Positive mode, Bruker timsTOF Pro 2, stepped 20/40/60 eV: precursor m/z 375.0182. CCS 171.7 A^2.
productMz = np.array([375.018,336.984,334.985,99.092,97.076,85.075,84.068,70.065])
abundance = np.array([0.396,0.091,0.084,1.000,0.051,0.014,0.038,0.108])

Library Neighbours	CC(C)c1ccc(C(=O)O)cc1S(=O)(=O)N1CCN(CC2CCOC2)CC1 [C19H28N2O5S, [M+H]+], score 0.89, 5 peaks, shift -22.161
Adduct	[M+H]+
Neutral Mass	374.0100
Formula	C14H16BrFN2O2S
Fragments	99.092 C5H11N2+; 97.076 C5H9N2+; 84.068 C4H8N2+; 70.065 C4H8N+
Groups	tertiary amine; sulfonamide; benzene ring; piperazine; aryl fluoride; aryl bromide; alkyne
Smiles	C#CCCN1CCN(S(=O)(=O)c2ccc(F)cc2Br)CC1
